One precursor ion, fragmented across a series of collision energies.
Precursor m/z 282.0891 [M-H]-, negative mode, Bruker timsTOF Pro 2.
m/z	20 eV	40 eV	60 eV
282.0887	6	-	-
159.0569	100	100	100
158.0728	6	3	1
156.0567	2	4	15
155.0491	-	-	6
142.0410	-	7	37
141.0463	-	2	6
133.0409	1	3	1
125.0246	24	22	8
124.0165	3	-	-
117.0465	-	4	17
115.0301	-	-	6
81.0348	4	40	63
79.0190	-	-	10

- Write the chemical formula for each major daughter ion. 156.0567 C9H6N3-; 142.0410 C8H4N3-; 117.0465 C7H5N2-; 81.0348 C5H5O-; 79.0190 C5H3O-
- Chemical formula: C15H13N3O3
- Structure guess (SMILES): CC(=O)Nc1ccccc1-c1noc(-c2ccoc2C)n1
- Assigned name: N-{2-[5-(2-methylfuran-3-yl)-1,2,4-oxadiazol-3-yl]phenyl}acetamide
